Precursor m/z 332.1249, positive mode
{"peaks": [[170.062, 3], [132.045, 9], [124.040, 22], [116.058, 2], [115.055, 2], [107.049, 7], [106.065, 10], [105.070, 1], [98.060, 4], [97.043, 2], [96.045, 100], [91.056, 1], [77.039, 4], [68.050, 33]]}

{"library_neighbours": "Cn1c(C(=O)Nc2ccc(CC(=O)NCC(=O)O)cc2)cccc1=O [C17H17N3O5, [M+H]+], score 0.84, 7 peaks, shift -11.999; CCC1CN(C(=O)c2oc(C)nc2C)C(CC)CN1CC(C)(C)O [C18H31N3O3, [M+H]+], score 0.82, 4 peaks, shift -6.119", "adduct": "[M+H]+", "formula": "C16H17N3O5", "fragments": "124.040 C6H6NO2+; 96.045 C5H6NO+; 68.050 C4H6N+", "rdbe": "10", "smiles": "Cc1nc(C)c(C(=O)Nc2ccc(CC(=O)NCC(=O)O)cc2)o1", "name": "2-{2-[4-(2,4-dimethyl-1,3-oxazole-5-amido)phenyl]acetamido}acetic acid", "instrument": "Bruker timsTOF Pro 2", "collision_energy": "60 eV", "ccs": "166.9"}
